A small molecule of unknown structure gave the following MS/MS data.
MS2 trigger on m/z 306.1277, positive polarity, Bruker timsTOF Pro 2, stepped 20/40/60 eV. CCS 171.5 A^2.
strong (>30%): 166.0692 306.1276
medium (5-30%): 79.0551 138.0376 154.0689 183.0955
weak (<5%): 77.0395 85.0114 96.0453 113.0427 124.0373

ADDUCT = [M+H]+
FORMULA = C15H19N3O2S
SMILES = Cc1cc(CC(=O)NCCc2nc3c(s2)CCCC3)no1
